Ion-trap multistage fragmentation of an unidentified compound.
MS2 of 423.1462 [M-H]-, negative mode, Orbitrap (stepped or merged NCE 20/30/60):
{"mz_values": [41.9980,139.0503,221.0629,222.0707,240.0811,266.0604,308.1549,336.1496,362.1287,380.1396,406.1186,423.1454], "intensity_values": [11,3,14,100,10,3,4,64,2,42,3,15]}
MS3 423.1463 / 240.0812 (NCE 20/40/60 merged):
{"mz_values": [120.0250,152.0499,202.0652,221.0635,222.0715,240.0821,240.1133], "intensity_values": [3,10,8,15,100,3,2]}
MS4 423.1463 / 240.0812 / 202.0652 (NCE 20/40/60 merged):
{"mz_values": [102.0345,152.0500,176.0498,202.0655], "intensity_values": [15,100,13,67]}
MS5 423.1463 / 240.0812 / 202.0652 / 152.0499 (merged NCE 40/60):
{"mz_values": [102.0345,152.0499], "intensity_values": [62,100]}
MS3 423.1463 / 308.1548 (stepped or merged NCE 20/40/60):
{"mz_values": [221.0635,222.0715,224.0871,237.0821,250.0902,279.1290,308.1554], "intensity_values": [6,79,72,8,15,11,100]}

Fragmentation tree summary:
C22H20FN4O4-, minus C3HNO4 gives C19H19FN3-
Question: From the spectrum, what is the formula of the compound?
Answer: C22H21FN4O4
Question: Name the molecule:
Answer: EiM08-22274
Question: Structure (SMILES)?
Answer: NC(=O)NCCCC(NC(=O)c1cc(-c2ccc(F)cc2)nc2ccccc12)C(=O)O
